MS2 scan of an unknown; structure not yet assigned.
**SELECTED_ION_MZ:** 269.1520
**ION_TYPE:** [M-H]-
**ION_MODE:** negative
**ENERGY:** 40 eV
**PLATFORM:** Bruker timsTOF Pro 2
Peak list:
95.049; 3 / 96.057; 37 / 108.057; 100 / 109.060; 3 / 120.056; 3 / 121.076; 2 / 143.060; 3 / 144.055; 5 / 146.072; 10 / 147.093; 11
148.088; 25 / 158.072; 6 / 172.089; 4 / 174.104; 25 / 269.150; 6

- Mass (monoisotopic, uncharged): 270.1593
- What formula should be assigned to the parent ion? C14H17N6-
- What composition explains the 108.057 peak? C5H6N3-
- Deduce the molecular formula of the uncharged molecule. C14H18N6
- Does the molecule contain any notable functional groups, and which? aniline nitrogen, pyrimidine
- Give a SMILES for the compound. Cc1nc(C2CN(c3ncnc4c3CCCC4)C2)n[nH]1
